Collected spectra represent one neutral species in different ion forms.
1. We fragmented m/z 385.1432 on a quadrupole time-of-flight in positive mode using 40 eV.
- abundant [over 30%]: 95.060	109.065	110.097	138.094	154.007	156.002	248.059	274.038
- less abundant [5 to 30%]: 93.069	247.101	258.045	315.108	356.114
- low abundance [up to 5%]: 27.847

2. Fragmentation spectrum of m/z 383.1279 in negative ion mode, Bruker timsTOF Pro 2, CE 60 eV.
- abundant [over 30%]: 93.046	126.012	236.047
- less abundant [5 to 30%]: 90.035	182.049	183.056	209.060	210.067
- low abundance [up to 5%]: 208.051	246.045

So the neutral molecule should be 384.1359 from 385.1432 as [M+H]+, 384.1352 from 383.1279 as [M-H]-.
formula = C20H21ClN4O2
fragments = from the [M-H]- precursor, 236.047 C13H6N3O2-, 210.067 C12H8N3O-, 126.012 C6H5ClN-, 93.046 C5H5N2-, 90.035 C6H4N-
smiles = O=C(Nc1cccnc1)c1ccc(NC(=O)C2CC23CCNCC3)cc1Cl
name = N-{3-chloro-4-[(pyridin-3-yl)carbamoyl]phenyl}-6-azaspiro[2.5]octane-1-carboxamide
